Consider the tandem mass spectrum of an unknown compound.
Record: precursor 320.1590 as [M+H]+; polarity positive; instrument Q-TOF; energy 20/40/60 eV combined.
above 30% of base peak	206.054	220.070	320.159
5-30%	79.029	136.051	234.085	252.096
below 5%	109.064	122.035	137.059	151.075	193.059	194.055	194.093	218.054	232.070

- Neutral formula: C14H20F3N3O2
- Predicted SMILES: N1(c2ccc(OCC(F)(F)F)nn2)CCCOC(C(C)C)C1
